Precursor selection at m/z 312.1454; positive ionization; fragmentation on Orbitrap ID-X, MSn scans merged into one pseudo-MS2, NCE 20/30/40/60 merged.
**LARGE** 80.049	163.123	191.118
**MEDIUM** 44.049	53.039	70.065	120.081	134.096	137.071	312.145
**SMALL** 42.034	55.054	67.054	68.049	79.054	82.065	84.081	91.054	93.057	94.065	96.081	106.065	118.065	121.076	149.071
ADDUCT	[M+H]+
FORMULA	C16H17N5O2
SMILES	N#Cc1nccnc1OC1CCCN(C(=O)Cn2cccc2)C1
